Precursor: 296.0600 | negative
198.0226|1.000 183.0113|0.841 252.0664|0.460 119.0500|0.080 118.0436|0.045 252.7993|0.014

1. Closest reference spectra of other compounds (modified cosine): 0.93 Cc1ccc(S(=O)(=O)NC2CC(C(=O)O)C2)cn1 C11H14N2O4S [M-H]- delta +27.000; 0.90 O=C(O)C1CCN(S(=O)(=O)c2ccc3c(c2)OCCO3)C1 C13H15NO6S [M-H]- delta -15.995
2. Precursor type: [M-H]-
3. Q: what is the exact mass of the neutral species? 297.0671
4. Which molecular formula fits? C13H15NO5S
5. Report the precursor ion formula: C13H14NO5S-
6. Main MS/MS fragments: 198.0226 C8H8NO3S-; 183.0113 C8H7O3S-; 119.0500 C8H7O-; 118.0436 C8H6O-
7. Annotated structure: O=C(O)C1CCN(S(=O)(=O)c2ccc3c(c2)CCO3)C1
8. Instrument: Bruker timsTOF Pro 2
9. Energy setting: 40 eV
10. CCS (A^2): 169.6
